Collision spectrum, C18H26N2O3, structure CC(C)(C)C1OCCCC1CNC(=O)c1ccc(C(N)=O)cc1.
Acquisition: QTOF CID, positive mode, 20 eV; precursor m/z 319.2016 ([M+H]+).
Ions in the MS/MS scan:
{"masses": [148.040,165.066,177.066,319.202,155.144,99.081,137.133,85.066,81.071,71.050], "heights": [100,31,30,29,19,7,4,3,2,2]}
